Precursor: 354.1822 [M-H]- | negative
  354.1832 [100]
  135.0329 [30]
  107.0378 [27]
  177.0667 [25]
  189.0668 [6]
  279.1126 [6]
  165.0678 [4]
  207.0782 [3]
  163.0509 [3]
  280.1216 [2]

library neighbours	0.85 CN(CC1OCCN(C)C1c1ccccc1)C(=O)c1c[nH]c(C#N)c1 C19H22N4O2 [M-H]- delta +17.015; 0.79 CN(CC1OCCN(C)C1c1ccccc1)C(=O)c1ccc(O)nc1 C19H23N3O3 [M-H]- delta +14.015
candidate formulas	C18H27F2N3S (+0.3 ppm), C20H25N3O3 (-0.3 ppm), C14H31Cl2N5O (-3.1 ppm); 44 CHNOPSFCl formulas within 10 ppm
formula	C20H25N3O3
name	N,4-dimethyl-N-{[(2S,3S)-4-methyl-3-phenylmorpholin-2-yl]methyl}-6-oxo-1,6-dihydropyridine-3-carboxamide
smiles	Cc1cc(=O)[nH]cc1C(=O)N(C)CC1OCCN(C)C1c1ccccc1
instrument	Bruker timsTOF Pro 2
collision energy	40 eV
ccs	185.4
